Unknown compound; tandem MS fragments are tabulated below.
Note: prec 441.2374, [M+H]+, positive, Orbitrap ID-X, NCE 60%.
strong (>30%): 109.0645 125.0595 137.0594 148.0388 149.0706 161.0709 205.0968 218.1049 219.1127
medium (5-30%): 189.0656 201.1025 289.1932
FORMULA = C25H32N2O5
SMILES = O(CC(=O)Nc1ccc2c(c1)N(CCC(C)C)C(=O)C(C)(C)CO2)c1cccc(OC)c1
